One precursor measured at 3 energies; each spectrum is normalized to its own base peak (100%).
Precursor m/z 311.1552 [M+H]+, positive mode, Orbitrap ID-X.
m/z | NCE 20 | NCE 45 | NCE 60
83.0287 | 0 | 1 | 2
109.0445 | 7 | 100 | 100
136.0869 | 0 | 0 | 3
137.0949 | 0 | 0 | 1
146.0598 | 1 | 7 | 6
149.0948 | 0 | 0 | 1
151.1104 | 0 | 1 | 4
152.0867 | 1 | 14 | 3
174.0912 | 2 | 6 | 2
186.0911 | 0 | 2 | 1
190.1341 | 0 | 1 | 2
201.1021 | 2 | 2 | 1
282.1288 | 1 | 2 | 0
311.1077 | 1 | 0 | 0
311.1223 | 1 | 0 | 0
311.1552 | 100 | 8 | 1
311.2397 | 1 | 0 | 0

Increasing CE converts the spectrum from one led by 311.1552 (C19H20FN2O+) to one led by 109.0445 (C7H6F+).
{"fragments": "152.0867 C9H11FN+; 109.0445 C7H6F+", "formula": "C19H19FN2O", "smiles": "Fc1ccccc1CN1CCCC(c2nc3ccccc3o2)C1"}
